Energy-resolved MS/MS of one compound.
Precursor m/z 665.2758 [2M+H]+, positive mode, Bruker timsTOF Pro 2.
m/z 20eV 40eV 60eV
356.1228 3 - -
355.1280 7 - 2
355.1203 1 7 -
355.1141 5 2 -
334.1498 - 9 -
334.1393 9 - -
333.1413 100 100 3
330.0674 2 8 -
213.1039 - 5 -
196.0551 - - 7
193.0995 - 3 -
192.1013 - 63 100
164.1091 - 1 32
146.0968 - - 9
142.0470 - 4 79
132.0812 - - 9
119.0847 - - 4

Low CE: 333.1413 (C18H19F2N2O2+) most intense. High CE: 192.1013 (C11H14NO2+) most intense.
Which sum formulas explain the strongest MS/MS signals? 333.1413 C18H19F2N2O2+; 192.1013 C11H14NO2+
What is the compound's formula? C18H18F2N2O2
Canonical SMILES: C#CC1CCCN(C(=O)C2CC(=O)N(c3ccc(F)c(F)c3)C2)C1
Assigned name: 1-(3,4-difluorophenyl)-4-(3-ethynylpiperidine-1-carbonyl)pyrrolidin-2-one
